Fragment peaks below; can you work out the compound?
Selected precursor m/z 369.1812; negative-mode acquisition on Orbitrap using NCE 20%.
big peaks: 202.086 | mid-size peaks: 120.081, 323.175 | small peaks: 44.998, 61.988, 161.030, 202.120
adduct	[M+HCOO]-
formula	C20H24N2O2
smiles	Cc1cc(C)cc(NC(=O)CCC(=O)Nc2cc(C)cc(C)c2)c1
name	N,N'-bis(3,5-dimethylphenyl)butanediamide
